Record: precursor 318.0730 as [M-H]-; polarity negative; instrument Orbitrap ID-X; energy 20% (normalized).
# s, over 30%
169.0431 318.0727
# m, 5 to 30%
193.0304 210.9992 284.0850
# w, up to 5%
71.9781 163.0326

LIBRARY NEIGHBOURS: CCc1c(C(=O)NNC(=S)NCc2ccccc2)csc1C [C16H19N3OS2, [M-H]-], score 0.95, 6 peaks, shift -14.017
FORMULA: C15H17N3OS2
GROUPS: amide, benzene ring, thiophene
SMILES: CCc1cc(C(=O)NNC(=S)NCc2ccccc2)cs1
NAME: N-benzyl-2-[(5-ethyl-3-thienyl)carbonyl]hydrazinecarbothioamide
